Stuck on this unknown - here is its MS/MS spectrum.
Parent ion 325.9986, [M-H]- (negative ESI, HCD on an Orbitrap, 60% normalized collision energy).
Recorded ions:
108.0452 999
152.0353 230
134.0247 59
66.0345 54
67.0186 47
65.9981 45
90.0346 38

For [M-H]- the neutral molecule weighs 325.9986 + 1.0073 = 327.0059.
Of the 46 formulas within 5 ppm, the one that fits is C14H11Cl2NO4 (-1.9 ppm, RDBE 9).
Diagnostic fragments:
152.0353 C7H6NO3-, loss of C7H4Cl2O
134.0247 C7H4NO2-, loss of C7H6Cl2O2
108.0452 C6H6NO-, loss of C8H4Cl2O3
90.0346 C6H4N-, loss of C8H6Cl2O4
Note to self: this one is O=C(O)c1ccc(NCc2cc(Cl)cc(Cl)c2O)cc1O, C14H11Cl2NO4.
